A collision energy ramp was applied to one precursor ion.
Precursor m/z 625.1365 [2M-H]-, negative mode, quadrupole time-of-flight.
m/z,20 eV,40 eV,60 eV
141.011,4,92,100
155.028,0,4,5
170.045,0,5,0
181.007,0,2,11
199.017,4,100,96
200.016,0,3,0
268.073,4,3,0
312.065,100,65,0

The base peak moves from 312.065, C14H15ClNO5-, at the lowest energy to 141.011, C7H6ClO-, at the highest.
fragments: 312.065 C14H15ClNO5-; 181.007 C9H6ClO2-; 141.011 C7H6ClO-
formula: C14H16ClNO5
smiles: N1(C(=O)COc2ccc(Cl)c(C)c2)CCOCC1C(=O)O
name: 4-[2-(4-chloro-3-methylphenoxy)acetyl]morpholine-3-carboxylic acid
